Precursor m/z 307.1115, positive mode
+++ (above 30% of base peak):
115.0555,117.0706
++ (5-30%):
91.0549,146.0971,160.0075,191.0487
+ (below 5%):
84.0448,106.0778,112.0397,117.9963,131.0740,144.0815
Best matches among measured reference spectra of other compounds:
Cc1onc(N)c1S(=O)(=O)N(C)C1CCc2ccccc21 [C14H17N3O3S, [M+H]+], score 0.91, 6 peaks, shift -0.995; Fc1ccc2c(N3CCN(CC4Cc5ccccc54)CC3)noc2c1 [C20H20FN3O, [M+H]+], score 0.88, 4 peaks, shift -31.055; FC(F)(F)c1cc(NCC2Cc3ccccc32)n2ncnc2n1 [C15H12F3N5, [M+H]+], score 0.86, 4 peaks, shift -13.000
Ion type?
[M+H]+
Exact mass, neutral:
306.1038
Possible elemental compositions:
C15H18N2O3S (+1.3 ppm), C10H19ClN6OS (+4.1 ppm), C7H17ClF2N6O3 (+7.7 ppm), C8H18F3N4O3P (-8.6 ppm); 51 CHNOPSFCl formulas within 10 ppm
Which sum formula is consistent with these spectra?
C15H18N2O3S
Name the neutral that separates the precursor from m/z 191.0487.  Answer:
C9H8
Proposed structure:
C1c2ccccc2CC1N(C)S(=O)(=O)c1c(C)noc1C
Instrument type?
Bruker timsTOF Pro 2
Collision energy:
40 eV
Collision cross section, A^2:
168.3
